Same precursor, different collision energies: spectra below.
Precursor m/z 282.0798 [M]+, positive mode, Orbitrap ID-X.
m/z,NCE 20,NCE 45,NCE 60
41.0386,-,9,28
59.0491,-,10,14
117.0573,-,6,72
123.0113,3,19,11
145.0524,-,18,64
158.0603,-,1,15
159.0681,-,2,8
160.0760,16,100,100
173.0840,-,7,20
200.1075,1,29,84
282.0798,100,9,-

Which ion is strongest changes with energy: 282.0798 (C13H16NO4S+) at the low end, 160.0760 (C10H10NO+) at the high end.
FRAGMENTS: 200.1075 C13H14NO+; 173.0840 C11H11NO+; 160.0760 C10H10NO+; 158.0603 C10H8NO+; 145.0524 C9H7NO+; 123.0113 C3H7O3S+; 117.0573 C8H7N+; 41.0386 C3H5+
FORMULA: C13H16NO4S+
SMILES: COc1ccc2c(ccc[n+]2CCCS(=O)(=O)O)c1
